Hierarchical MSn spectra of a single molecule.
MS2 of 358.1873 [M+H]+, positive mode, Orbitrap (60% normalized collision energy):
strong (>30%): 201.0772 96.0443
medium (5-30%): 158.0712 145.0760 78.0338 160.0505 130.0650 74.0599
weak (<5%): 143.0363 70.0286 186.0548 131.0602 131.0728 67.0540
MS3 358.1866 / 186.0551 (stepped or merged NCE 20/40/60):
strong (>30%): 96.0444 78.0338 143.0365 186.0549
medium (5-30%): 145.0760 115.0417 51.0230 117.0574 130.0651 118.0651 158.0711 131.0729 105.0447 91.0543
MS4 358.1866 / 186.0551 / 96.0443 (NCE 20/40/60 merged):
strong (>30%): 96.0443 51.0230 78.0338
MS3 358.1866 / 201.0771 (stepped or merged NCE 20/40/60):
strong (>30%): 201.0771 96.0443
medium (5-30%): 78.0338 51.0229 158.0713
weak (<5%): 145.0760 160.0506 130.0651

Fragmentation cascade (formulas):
C18H24N5O3+, minus C8H15NO2 gives C10H9N4O+
1. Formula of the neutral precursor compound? C18H23N5O3
2. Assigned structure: Cc1cc(NC(=O)N2CCOC3(CCCOC3)C2)n(-c2ccccn2)n1
